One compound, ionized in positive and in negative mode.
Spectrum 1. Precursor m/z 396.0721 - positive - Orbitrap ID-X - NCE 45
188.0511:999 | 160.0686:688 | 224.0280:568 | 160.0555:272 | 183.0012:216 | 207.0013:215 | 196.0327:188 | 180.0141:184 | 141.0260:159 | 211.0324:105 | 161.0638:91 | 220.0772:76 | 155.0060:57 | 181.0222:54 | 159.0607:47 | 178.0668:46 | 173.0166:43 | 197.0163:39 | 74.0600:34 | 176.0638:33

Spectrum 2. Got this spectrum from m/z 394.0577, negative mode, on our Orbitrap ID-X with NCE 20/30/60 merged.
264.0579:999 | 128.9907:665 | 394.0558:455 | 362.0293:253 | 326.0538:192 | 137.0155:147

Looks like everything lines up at 395.0648 from 396.0721 as [M+H]+, 395.0650 from 394.0577 as [M-H]- neutral.
FORMULA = C18H13ClF3N3O2
FRAGMENTS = from the [M-H]- precursor, 326.0538 C17H7F3N3O-; 128.9907 C6H3ClF-
SMILES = COC(=O)C1=C(C)NC(c2ncc(F)cc2F)=NC1c1ccc(F)cc1Cl
NAME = Bay 41-4109 racemate
